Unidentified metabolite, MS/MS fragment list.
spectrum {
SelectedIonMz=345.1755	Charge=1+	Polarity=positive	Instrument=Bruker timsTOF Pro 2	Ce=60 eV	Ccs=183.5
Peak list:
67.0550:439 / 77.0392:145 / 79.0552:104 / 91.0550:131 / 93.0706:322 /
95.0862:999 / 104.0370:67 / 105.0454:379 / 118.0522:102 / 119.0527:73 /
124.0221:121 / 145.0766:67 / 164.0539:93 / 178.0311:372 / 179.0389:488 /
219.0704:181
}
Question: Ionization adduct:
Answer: [M+H]+
Question: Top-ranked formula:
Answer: C18H24N4OS
Question: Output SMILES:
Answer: C=CCn1c(SCC2(COC)CCCC2)nnc1-c1cccnc1
